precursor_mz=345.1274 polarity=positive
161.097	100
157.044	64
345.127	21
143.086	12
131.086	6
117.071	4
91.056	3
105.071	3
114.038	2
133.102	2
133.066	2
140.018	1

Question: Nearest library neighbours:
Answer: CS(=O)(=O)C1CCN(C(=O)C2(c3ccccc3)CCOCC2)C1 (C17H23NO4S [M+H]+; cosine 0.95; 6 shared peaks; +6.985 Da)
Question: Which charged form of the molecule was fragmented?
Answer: [M+H]+
Question: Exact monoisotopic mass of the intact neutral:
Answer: 344.1195
Question: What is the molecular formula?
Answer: C18H20N2O3S
Question: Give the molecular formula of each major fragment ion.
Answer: 161.097 C11H13O+, 157.044 C6H9N2OS+, 143.086 C11H11+
Question: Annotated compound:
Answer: N-(5-carbamoyl-2-methylthiophen-3-yl)-4-phenyloxane-4-carboxamide
Question: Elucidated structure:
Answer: s1c(C(N)=O)cc(NC(=O)C2(c3ccccc3)CCOCC2)c1C
Question: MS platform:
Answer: Bruker timsTOF Pro 2
Question: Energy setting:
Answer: 20 eV
Question: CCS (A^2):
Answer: 181.5
